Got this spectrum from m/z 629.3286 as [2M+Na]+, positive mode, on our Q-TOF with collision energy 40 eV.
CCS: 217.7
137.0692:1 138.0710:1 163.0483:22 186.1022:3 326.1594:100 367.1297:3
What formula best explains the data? C15H21N5O2
Note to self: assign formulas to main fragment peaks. 326.1594 C15H21N5NaO2+, 186.1022 C11H12N3+, 163.0483 C6H8N2NaO2+
Deduced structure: n1(C(C)(C)C)cc(C#N)cc1NC(=O)NC1CCCNC1=O
